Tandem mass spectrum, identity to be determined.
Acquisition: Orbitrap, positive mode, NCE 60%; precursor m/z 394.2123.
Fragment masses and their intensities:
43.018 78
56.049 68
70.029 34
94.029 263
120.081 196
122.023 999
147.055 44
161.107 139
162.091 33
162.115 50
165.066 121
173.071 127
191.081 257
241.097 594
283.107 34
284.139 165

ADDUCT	[M+H]+
NEUTRAL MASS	393.2052
PRECURSOR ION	C23H28N3O3+
FRAGMENTS	241.097 C14H13N2O2+, 122.023 C6H4NO2+, 94.029 C5H4NO+
FORMULA	C23H27N3O3
RDBE	12
SMILES	CC(=O)c1ccc(N2CCN(C(=O)c3ccnc(OC4CCCC4)c3)CC2)cc1
